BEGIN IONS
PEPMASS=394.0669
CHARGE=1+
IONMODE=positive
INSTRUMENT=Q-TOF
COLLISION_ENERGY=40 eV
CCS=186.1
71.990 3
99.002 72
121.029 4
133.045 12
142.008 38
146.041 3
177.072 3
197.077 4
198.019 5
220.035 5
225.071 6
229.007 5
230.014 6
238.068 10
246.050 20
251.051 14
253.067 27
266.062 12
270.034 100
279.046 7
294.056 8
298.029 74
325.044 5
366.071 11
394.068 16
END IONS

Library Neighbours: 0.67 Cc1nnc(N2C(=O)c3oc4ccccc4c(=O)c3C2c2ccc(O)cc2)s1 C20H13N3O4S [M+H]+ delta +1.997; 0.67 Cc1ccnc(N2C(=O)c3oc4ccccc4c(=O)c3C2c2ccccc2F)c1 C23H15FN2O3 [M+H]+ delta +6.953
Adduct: [M+H]+
Formula: C20H12FN3O3S
Fragments: 298.029 C14H8N3O3S+, 253.067 C16H10FO2+, 99.002 C3H3N2S+
Smiles: Cc1nnc(N2C(=O)c3oc4ccccc4c(=O)c3C2c2ccc(F)cc2)s1
